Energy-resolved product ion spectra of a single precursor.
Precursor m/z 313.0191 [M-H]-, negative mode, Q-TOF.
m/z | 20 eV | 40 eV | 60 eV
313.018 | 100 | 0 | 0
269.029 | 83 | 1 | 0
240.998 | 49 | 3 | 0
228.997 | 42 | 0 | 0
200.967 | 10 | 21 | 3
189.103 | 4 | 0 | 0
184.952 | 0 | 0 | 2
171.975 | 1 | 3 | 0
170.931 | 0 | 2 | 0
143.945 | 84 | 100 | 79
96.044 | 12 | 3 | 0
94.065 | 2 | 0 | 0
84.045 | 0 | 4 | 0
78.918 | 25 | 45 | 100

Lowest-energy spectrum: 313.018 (C12H14BrN2O3-) on top. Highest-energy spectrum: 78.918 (Br-) on top.
1. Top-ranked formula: C12H15BrN2O3
2. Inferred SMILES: CCn1cc(Br)cc1C(=O)N(CC(=O)O)C1CC1
